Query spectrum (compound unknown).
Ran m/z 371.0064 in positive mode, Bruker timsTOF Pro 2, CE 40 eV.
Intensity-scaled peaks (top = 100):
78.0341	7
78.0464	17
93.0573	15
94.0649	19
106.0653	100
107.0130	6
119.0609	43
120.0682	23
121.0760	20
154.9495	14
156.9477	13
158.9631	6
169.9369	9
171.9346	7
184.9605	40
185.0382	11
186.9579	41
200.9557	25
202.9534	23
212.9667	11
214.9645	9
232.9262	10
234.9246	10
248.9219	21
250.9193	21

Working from [M+H]+: M = 371.0064 - 1.0073 = 369.9991 Da.
The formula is C14H15BrN2O3S (+1.2 ppm, RDBE 8).
Explaining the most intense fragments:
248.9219 C7H6BrO3S+, loss of C7H10N2
184.9605 C7H6BrO+, loss of C7H10N2O2S
121.0760 C7H9N2+, loss of C7H7BrO3S
120.0682 C7H8N2+, loss of C7H8BrO3S
119.0609 C7H7N2+, loss of C7H9BrO3S
106.0653 C7H8N+, loss of C7H8BrNO3S
94.0649 C6H8N+, loss of C8H8BrNO3S
93.0573 C6H7N+, loss of C8H9BrNO3S
78.0464 C6H6+, loss of C8H10BrN2O3S
Fragment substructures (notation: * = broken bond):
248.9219 *S(=O)(=O)c1ccc(OC)c(Br)c1
184.9605 *c1ccc(OC)c(Br)c1
121.0760 *NCCc1ccccn1
120.0682 *NCCc1ccccn1
Best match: COc1ccc(S(=O)(=O)NCCc2ccccn2)cc1Br [C14H15BrN2O3S]
